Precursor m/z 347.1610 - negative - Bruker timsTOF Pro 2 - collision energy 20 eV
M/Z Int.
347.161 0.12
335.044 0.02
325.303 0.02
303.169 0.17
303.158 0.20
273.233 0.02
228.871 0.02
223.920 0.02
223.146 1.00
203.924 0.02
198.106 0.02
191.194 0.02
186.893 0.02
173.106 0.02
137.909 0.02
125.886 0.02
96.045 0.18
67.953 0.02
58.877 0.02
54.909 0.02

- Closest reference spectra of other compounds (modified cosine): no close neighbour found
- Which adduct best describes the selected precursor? [M-H]-
- Possible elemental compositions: C18H24N2O5 (-0.7 ppm), C17H27F2O3P (+4.9 ppm), C8H23ClF2N10O (-8.7 ppm), C11H24ClF3N6O (+8.8 ppm); 54 CHNOPSFCl formulas within 10 ppm
- Which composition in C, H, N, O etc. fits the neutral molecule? C18H24N2O5
- Annotate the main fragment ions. 303.169 C17H23N2O3-; 96.045 C5H6NO-
- Give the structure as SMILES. O=C(O)c1ccc(CNC(=O)C2CC(=O)N(C3CCCCCC3)C2)o1
